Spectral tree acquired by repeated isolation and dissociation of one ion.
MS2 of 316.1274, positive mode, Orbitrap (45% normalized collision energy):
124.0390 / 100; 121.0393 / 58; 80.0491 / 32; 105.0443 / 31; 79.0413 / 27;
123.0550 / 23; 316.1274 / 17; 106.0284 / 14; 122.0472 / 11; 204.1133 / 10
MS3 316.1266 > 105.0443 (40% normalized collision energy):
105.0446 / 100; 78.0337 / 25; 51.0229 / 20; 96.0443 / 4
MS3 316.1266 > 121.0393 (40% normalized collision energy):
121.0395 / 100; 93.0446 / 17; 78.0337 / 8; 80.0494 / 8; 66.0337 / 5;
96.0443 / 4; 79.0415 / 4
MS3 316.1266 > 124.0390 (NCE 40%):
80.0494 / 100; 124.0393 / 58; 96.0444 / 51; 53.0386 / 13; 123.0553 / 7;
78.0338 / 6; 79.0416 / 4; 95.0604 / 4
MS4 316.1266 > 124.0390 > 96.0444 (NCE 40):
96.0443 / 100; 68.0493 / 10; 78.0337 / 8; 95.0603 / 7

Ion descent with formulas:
C14H17F3N3O2+ -(C8H12F3NO2)-> C6H5N2+
C14H17F3N3O2+ -(C8H12F3NO)-> C6H5N2O+
Q: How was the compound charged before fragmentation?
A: [M+H]+
Q: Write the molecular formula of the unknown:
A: C14H16F3N3O2
Q: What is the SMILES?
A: C1(O)(C(F)(F)F)CC(CC(C)C)=NN1C(=O)c1ccncc1
